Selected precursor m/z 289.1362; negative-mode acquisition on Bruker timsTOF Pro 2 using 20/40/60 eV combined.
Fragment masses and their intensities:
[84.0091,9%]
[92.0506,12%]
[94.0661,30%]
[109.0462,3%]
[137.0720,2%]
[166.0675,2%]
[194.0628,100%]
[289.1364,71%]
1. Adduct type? [M-H]-
2. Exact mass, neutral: 290.1431
3. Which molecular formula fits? C16H19FN2O2
4. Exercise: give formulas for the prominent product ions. 194.0628 C10H9FNO2-; 94.0661 C6H8N-; 92.0506 C6H6N-
5. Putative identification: 1-cyano-N-[1-(4-fluorophenyl)-3-hydroxypropan-2-yl]cyclopentane-1-carboxamide
6. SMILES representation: C(CO)(Cc1ccc(F)cc1)NC(=O)C1(C#N)CCCC1
